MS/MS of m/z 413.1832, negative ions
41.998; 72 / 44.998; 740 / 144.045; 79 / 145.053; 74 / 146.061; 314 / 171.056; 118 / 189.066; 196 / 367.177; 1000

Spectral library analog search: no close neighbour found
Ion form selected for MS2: [M+HCOO]-
Enter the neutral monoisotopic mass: 368.1848
Top-ranked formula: C20H24N4O3
What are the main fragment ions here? 367.177 C20H23N4O3-; 189.066 C10H9N2O2-; 171.056 C10H7N2O-; 146.061 C9H8NO-; 144.045 C9H6NO-
Substructure-indicative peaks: 41.998 = cyanate
Structure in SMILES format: CCn1ccnc1C1OCCCC1NC(=O)c1ccc2c(c1)CCC(=O)N2
Which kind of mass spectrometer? Orbitrap ID-X, MSn scans merged into one pseudo-MS2
Collision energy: stepped or merged NCE 15/20/40/60
